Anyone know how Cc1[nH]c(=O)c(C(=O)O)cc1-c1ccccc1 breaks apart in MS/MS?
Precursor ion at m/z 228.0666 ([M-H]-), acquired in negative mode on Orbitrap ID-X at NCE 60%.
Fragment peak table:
40.0188,21 41.9981,24 [CNO-] 82.0293,40 141.0703,49 142.0656,98 [C10H8N-] 143.0496,22 168.0447,99 [C11H6NO-] 184.0759,100 [C12H10NO-]
